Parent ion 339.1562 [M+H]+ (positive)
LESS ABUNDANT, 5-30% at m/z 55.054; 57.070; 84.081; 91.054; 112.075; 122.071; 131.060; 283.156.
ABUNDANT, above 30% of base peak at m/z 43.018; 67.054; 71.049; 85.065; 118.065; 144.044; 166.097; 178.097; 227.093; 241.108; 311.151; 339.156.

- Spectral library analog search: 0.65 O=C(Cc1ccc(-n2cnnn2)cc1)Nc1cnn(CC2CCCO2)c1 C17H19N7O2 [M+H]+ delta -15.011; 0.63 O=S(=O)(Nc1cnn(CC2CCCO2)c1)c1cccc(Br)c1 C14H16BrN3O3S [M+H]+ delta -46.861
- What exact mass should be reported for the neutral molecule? 338.1491
- Candidate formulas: C17H18N6O2 (-0.6 ppm), C16H28ClFO2S (+2.0 ppm), C12H18F4N6O (+3.3 ppm), C16H31ClOS2 (-4.6 ppm); 27 CHNOPSFCl formulas within 5 ppm
- what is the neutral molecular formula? C17H18N6O2
- Canonical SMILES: O=C(Nc1cnn(CC2CCCO2)c1)c1cn(-c2ccccc2)nn1
- MS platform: Orbitrap ID-X, MSn scans merged into one pseudo-MS2
- Collision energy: stepped or merged NCE 20/30/40/60
